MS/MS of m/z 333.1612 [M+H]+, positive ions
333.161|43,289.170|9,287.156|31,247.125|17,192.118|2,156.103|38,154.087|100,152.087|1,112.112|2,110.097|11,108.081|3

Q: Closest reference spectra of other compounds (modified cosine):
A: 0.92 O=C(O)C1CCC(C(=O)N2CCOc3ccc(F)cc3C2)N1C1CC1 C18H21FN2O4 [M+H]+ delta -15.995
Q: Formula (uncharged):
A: C18H21FN2O3
Q: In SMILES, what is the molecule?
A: C1c2cc(F)ccc2CCN1C(=O)C1CCC(C(=O)O)N1C1CC1
Q: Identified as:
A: 1-cyclopropyl-5-(7-fluoro-1,2,3,4-tetrahydroisoquinoline-2-carbonyl)pyrrolidine-2-carboxylic acid
Q: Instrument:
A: Bruker timsTOF Pro 2
Q: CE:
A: 20 eV
Q: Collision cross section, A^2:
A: 177.8
